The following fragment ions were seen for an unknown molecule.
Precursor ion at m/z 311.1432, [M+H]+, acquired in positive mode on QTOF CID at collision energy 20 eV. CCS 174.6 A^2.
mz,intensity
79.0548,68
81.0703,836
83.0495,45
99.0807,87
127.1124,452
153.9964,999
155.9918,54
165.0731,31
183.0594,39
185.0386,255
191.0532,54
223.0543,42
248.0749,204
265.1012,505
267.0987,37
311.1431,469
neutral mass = 310.1351
precursor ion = C15H23N2O3S+
fragments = 265.1012 C13H17N2O2S+, 153.9964 C6H4NO2S+, 81.0703 C6H9+
neutral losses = C2H6O (ethanol) to 265.1012
formula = C15H22N2O3S
smiles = CCOC1CC(N(C)C(=O)c2cc(C(N)=O)cs2)C1(C)C
